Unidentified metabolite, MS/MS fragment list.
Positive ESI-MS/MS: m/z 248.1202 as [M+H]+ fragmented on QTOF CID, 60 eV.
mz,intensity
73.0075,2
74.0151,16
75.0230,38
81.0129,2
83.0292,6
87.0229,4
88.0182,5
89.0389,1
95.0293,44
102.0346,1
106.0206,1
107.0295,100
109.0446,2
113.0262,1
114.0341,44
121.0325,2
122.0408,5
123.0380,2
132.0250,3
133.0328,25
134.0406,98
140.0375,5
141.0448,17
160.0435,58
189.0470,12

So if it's [M+H]+, the molecule itself is 248.1202 - 1.0073 = 247.1129 Da.
With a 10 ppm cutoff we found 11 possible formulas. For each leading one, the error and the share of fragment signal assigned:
C15H18ClN +0.6 ppm, 25%
C13H14FN3O +3.4 ppm, 99%
C13H17N3S -5.6 ppm, 27%
C16H13N3 +8.0 ppm, 27%
C6H11F2N9 +9.6 ppm, 94%
Flag: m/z 189.0470 has no C6H11F2N9-derived formula; C13H14FN3O gives C10H6FN2O+.
Looks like C13H14FN3O is the answer: fragments fit, +3.4 ppm, RDBE 8.
With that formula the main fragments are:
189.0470 C10H6FN2O+, loss of C3H9N
160.0435 C9H5FN2+, loss of C4H10NO
141.0448 C9H5N2+, loss of C4H10FNO
95.0293 C6H4F+, loss of C7H11N3O
75.0230 C6H3+, loss of C7H12FN3O
Bond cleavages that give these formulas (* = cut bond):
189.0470 *C(=O)c1ccn(-c2ccccc2F)n1
160.0435 *c1ccn(-c2ccccc2F)n1
141.0448 *c1ccn(-c2ccccc2*)n1
95.0293 *c1ccccc1F
Result: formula C13H14FN3O, SMILES c1cn(-c2ccccc2F)nc1C(=O)NC(C)C
